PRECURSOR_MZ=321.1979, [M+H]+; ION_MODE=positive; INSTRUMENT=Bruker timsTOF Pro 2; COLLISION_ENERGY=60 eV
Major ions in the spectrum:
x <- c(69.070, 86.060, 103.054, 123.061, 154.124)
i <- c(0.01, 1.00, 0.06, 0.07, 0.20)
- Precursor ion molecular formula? C18H26FN2O2+
- Deduce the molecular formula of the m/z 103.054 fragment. C8H7+
- Give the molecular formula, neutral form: C18H25FN2O2
- Note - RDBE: 7
- What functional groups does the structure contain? amide, tertiary amine, benzene ring, morpholine, aryl fluoride
- What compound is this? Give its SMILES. O=C(NCCc1cccc(F)c1)C1COCCN1C1CCCC1
